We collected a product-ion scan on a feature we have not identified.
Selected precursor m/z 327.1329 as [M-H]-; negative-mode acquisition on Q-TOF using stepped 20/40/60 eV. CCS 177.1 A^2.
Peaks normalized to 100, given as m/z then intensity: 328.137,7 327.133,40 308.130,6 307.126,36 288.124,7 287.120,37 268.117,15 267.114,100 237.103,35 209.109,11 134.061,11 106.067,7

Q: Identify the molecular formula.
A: C16H19F3N2O2
Q: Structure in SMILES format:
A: O=C(Nc1cnc2c(c1)COCC2)C1CCCCC1C(F)(F)F
